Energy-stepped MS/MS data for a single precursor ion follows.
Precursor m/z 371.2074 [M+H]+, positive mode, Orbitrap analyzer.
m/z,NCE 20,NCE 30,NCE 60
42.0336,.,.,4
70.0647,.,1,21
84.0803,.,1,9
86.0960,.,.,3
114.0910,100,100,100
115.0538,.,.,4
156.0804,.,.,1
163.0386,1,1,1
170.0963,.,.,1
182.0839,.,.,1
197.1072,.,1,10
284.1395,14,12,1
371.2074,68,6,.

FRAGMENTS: 284.1395 C16H18N3O2+; 114.0910 C6H12NO+; 70.0647 C4H8N+
FORMULA: C20H26N4O3
SMILES: Cn1cc(C2CN(C(=O)OCCN3CCOCC3)Cc3ccccc32)cn1
